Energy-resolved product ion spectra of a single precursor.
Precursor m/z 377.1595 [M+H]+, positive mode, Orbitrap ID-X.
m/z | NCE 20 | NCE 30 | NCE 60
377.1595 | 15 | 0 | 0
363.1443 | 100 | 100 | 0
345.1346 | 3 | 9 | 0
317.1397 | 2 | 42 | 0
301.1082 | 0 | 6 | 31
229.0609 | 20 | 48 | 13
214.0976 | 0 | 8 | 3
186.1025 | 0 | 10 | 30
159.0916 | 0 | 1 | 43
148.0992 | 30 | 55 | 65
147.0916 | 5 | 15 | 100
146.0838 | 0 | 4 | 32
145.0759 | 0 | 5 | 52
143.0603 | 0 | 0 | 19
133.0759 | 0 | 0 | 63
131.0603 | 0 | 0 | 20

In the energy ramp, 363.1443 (C20H19N4O3+) starts as the base peak and 147.0916 (C9H11N2+) ends as it.
Q: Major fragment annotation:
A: 363.1443 C20H19N4O3+; 317.1397 C19H17N4O+; 301.1082 C18H13N4O+; 229.0609 C12H9N2O3+; 186.1025 C11H12N3+; 159.0916 C10H11N2+; 148.0992 C9H12N2+; 147.0916 C9H11N2+
Q: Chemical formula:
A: C21H20N4O3
Q: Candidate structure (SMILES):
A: N1(C)CCN(C(=O)c2cc(C(=O)OC)nn2-c2ccccc2)c2ccccc21
